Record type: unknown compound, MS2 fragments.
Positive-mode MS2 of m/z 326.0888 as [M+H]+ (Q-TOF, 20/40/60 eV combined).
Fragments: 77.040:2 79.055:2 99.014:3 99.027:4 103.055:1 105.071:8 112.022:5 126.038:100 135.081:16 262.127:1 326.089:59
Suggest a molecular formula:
C15H19NO3S2
Which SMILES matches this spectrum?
C(CS(=O)(=O)Cc1cc(C)ccc1OC)c1scnc1C
